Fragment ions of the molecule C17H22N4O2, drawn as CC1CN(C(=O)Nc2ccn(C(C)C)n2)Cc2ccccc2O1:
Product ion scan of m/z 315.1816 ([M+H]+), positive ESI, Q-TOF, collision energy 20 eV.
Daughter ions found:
Peak|Peak m/z|intensity|assignment
1|315.1824|100|C17H23N4O2+
2|164.1074|82|C10H14NO+
3|209.1401|53|C10H17N4O+
4|152.0824|20|C7H10N3O+
5|190.0866|13|C11H12NO2+
6|147.0810|6|C10H11O+
7|258.1245|4|C14H16N3O2+
8|110.0354|3|C4H4N3O+
Ion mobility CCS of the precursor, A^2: 176.5
